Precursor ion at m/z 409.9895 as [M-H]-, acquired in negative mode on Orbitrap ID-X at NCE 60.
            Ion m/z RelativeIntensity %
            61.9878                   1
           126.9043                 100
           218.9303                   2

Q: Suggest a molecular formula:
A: C16H14INO4
Q: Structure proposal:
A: O=C(COc1ccc(I)cc1)NCc1ccc(C(=O)O)cc1
